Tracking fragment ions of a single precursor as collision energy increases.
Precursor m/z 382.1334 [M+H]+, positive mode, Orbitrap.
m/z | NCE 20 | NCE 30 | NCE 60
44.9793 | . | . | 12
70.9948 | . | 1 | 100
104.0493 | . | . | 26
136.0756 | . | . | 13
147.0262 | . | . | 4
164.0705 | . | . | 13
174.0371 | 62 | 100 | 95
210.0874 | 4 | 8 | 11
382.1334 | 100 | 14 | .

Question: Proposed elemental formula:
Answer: C19H19N5O2S
Question: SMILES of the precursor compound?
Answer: O=C(NCc1csc(-c2ccccc2)n1)c1ccc(N2CCOCC2)nn1
